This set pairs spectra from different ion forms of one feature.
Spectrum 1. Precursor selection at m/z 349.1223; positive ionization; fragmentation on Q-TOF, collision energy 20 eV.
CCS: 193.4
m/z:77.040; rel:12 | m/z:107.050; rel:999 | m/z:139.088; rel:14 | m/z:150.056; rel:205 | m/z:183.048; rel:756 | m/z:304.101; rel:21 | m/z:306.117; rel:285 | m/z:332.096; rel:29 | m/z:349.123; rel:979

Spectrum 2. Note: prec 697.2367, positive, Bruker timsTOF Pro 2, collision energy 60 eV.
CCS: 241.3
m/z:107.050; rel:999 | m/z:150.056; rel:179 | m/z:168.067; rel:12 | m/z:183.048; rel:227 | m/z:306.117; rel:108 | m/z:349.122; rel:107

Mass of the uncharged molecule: 348.1150 from 349.1223 as [M+H]+; 348.1147 from 697.2367 as [2M+H]+.
1. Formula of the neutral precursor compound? C17H20N2O4S
2. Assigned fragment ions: from the [M+H]+ precursor, 183.048 C9H11O2S+, 150.056 C8H8NO2+, 107.050 C7H7O+
3. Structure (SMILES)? CCS(=O)(=O)c1ccc(CNC(=O)c2coc(CC3CC3)n2)cc1
